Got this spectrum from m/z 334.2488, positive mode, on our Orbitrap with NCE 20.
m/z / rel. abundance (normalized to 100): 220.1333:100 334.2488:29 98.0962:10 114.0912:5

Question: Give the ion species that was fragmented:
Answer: [M+H]+
Question: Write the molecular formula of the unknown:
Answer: C19H31N3O2
Question: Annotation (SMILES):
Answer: CC(C)(C)NC(=O)COc1ccc(CNCC2CCNCC2)cc1
